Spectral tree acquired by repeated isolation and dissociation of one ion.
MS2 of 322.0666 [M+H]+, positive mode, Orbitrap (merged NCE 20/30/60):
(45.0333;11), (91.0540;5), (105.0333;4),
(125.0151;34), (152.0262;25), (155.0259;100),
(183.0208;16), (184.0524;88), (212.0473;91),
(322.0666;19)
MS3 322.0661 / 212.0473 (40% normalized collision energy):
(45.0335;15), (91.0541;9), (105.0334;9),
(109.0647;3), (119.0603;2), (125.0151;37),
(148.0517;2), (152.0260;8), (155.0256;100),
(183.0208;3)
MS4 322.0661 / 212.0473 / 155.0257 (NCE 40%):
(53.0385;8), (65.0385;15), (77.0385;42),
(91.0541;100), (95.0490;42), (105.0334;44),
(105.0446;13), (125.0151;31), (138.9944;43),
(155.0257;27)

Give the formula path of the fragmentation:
C16H17ClNO2S+, minus C6H6S gives C10H11ClNO2+, minus C2H3NO gives C8H8ClO+
Which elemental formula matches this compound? C16H16ClNO2S. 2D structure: COC(=O)C(c1ccccc1Cl)N1CCc2ccsc2C1.
